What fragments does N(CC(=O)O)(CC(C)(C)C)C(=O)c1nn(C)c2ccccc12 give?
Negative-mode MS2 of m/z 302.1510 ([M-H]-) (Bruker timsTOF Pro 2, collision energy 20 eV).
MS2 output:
dominant [over 30%]: 131.061 [C8H7N2-], 302.151 [C16H20N3O3-]
intermediate [5 to 30%]: 240.150 [C15H18N3-], 258.162 [C15H20N3O-]
minor [up to 5%]: 102.033 [C7H4N-], 187.076
CCS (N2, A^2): 187.1
